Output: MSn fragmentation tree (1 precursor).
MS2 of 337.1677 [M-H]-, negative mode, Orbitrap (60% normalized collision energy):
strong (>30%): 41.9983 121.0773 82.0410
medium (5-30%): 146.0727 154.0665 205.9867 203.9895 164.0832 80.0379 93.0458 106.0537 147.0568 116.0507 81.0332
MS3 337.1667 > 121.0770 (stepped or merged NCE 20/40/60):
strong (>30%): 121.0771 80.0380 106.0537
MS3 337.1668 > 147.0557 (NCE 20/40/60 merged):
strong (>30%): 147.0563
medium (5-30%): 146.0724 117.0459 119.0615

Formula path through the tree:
C19H21N4O2- -(C12H12N2O2)-> C7H9N2-
C19H21N4O2- -(C11H14N2O)-> C8H7N2O-
{"formula": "C19H22N4O2", "smiles": "O=C(NC(CO)Cc1c[nH]c2ccccc12)C1CCc2nccn2C1"}
